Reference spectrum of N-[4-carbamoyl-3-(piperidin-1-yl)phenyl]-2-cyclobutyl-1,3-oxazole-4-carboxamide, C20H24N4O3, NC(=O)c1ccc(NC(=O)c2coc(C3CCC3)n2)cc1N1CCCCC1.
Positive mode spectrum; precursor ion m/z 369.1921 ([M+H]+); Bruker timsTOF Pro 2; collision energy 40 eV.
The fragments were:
strong (>30%): 296.1401 324.1437 341.1619 369.1931
medium (5-30%): 190.0618 228.0777 246.1248 268.0731 285.0989 313.1300 352.1669
weak (<5%): 96.0456 124.0769 133.0654 203.1185 240.0781 254.0908 256.0719 296.1035 325.1385
